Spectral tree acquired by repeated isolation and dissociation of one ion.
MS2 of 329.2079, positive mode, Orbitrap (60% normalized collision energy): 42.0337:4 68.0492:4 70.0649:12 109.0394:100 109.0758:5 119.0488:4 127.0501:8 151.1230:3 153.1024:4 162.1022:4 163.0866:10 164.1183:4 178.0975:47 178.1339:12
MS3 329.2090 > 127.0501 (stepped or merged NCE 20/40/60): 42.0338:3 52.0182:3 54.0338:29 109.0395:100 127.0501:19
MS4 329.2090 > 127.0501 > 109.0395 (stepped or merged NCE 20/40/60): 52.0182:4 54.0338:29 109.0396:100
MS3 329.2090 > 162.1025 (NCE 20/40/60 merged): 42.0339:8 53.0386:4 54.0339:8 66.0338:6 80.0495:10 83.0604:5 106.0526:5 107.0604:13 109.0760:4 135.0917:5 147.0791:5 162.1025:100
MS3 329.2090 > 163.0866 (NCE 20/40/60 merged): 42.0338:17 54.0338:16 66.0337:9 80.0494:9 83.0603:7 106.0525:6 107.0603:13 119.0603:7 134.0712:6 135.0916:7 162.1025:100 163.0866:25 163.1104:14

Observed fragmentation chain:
C17H25N6O+ -(C8H13N3O)-> C9H12N3+
C17H25N6O+ -(C8H14N4)-> C9H11N2O+
Q: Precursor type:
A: [M+H]+
Q: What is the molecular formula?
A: C17H24N6O
Q: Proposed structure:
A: Cc1cc(N2CCN(C(=O)c3ccnn3C)CC2)nc(C(C)C)n1
